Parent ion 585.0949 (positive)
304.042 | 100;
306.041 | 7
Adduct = [2M+Na]+
Formula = C13H12FNO3S
Instrument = Bruker timsTOF Pro 2
Collision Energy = 40 eV
Ccs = 231.3
